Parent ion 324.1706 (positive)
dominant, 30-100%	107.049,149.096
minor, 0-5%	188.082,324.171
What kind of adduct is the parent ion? [M+H]+
Anyone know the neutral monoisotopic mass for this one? 323.1634
Formula: C19H21N3O2
Please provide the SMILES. Cc1ccn2cc(C(=O)NCc3ccc(OC(C)C)cc3)nc2c1
Substance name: 7-METHYL-N-{[4-(PROPAN-2-YLOXY)PHENYL]METHYL}IMIDAZO[1,2-A]PYRIDINE-2-CARBOXAMIDE
Instrument: Orbitrap ID-X
CE: NCE 15
